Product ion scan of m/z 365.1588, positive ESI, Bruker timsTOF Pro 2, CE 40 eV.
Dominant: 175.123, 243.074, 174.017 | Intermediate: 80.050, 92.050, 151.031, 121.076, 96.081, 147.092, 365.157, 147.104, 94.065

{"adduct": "[M+H]+", "formula": "C18H19F3N4O", "smiles": "n1ccc(CN2CCC(NC(=O)c3cccnc3C(F)(F)F)CC2)cc1"}
